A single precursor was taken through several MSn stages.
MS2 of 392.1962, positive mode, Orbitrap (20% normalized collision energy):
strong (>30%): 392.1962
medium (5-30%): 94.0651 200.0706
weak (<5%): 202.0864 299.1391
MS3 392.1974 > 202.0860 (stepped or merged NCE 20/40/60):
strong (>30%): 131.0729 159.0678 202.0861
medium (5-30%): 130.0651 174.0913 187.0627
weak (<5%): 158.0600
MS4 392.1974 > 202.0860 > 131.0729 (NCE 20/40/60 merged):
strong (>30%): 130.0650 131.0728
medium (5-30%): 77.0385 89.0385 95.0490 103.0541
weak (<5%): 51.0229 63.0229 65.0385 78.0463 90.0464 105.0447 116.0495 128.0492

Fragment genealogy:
C23H26N3O3+ -(C11H14N2O)-> C12H12NO2+ -(C3H3O2)-> C9H9N+
adduct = [M+H]+
formula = C23H25N3O3
smiles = COc1ccc2cc(C(=O)N3CCC(O)(Cc4ccncc4)CC3)c(C)nc2c1
